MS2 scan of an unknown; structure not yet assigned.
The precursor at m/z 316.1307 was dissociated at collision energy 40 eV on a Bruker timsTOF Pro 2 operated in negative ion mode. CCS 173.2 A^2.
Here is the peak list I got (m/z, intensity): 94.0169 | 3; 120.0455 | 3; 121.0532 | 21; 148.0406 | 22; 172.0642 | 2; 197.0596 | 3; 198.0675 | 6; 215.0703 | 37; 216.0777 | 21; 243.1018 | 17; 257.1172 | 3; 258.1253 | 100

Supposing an [M-H]- ion, M works out to 316.1307 + 1.0073 = 317.1380 Da.
My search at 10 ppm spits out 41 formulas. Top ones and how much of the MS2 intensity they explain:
C16H19N3O4 +1.3 ppm, 100%
C10H20N7O3P +4.6 ppm, 100%
C9H16FN9O3 +6.2 ppm, 100%
C14H16FN7O -6.5 ppm, 100%
Tie-break: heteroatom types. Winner C16H19N3O4 (+1.3 ppm, RDBE 9); runner-up C10H20N7O3P needs more element kinds.
Key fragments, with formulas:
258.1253 C14H16N3O2-, loss of C2H2O2
216.0777 C11H10N3O2-, loss of C5H8O2
198.0675 C11H8N3O-, loss of C5H10O3
148.0406 C8H6NO2-, loss of C8H12N2O2
121.0532 C7H7NO-, loss of C9H11N2O3
120.0455 C7H6NO-, loss of C9H12N2O3
94.0169 C4H2N2O-, loss of C12H16NO3
We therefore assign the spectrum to c1(C(=O)Nc2ccc(OCC(=O)O)cc2C)ccn(C(C)C)n1, a compound of formula C16H19N3O4.
